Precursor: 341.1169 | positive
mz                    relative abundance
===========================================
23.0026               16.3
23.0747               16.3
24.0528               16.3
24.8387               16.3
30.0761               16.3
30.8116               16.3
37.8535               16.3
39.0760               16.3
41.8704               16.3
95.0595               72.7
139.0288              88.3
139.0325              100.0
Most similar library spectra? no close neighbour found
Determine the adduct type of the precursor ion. [M+H]+
Based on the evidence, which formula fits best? C18H17ClN4O
The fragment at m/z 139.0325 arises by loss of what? C10H10N4O
Elucidated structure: CN(CCc1ccc(Cl)cc1)C(=O)c1cccc(-n2cncn2)c1
Which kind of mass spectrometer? Bruker timsTOF Pro 2
CE: 40 eV
CCS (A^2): 244.9
